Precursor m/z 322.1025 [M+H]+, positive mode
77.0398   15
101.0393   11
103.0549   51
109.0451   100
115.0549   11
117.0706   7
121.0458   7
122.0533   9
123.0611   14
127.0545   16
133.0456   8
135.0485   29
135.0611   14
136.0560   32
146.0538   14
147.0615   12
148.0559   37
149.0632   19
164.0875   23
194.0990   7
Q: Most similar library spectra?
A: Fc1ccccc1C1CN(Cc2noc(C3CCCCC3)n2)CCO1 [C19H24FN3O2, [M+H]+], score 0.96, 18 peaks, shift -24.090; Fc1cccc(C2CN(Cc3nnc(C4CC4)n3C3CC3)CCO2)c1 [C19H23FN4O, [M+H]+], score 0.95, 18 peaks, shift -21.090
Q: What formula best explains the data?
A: C15H16FN3O2S
Q: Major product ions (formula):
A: 164.0875 C10H11FN+; 148.0559 C9H7FN+; 146.0538 C10H7F+; 136.0560 C8H7FN+; 135.0611 C9H8F+; 127.0545 C10H7+; 123.0611 C8H8F+; 109.0451 C7H6F+
Q: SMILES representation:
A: O=C(CN1CCOC(c2cccc(F)c2)C1)Nc1nccs1
Q: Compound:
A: 2-[2-(3-fluorophenyl)morpholin-4-yl]-N-(1,3-thiazol-2-yl)acetamide
Q: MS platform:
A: Bruker timsTOF Pro 2
Q: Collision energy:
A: 60 eV
Q: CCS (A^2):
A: 176.0
